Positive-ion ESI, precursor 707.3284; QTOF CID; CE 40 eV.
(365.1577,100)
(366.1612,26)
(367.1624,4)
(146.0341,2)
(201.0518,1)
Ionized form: [2M+Na]+
What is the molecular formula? C18H22N4O3
Give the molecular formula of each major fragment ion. 365.1577 C18H22N4NaO3+
2D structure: c1(N2CCN(C(=O)C(C)Oc3ccc(OC)cc3)CC2)cnccn1
